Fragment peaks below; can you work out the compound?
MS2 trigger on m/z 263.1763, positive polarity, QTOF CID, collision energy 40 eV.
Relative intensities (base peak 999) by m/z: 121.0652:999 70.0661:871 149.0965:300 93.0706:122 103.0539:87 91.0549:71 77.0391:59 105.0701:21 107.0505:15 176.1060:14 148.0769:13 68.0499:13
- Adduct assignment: [M+H]+
- Monoisotopic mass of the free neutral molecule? 262.1681
- Which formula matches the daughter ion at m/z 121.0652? C8H9O+
- What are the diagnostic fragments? 91.0549 = benzyl/tropylium; 77.0391 = phenyl; 70.0661 = pyrrolinium (proline/pyrrolidine immonium)
- what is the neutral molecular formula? C15H22N2O2
- Any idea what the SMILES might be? CCOc1cccc(CCNC(=O)C2CCCN2)c1
- Identify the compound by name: N-[2-(3-ethoxyphenyl)ethyl]pyrrolidine-2-carboxamide
